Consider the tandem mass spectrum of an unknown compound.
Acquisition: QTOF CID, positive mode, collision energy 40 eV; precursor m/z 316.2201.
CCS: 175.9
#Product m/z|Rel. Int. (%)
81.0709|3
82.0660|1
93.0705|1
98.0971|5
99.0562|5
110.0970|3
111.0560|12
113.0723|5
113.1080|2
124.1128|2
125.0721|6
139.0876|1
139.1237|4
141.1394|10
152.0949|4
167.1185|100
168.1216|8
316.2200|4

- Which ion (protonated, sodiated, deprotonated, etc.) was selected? [M+H]+
- Which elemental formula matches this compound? C16H27F2N3O
- Report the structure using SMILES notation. CN1C2CCC1CN(C(=O)NCC1CCC(F)(F)CC1)CC2
